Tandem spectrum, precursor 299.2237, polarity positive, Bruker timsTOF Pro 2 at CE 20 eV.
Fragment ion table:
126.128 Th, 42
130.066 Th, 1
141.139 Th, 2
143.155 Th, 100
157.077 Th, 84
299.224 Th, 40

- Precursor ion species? [M+H]+
- Exact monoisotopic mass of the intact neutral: 298.2157
- Determine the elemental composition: C18H26N4
- What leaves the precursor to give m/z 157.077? C8H18N2
- Sum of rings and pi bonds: 8
- Propose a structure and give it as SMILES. CCCN1CCC(NCc2c[nH]nc2-c2ccccc2)CC1
